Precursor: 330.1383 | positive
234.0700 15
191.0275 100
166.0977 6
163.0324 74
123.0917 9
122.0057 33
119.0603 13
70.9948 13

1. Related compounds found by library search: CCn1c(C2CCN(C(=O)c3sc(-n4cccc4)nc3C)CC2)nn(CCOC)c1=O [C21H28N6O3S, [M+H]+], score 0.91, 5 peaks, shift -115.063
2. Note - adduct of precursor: [M+H]+
3. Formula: C16H19N5OS
4. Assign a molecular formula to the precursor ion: C16H20N5OS+
5. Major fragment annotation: 234.0700 C11H12N3OS+; 191.0275 C9H7N2OS+; 166.0977 C8H12N3O+; 163.0324 C8H7N2S+; 123.0917 C7H11N2+; 119.0603 C7H7N2+
6. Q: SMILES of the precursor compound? C(CNC(=O)c1nc(-n2cccc2)sc1C)n1nc(C)cc1C
7. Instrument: Orbitrap ID-X
8. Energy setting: 60% (normalized)
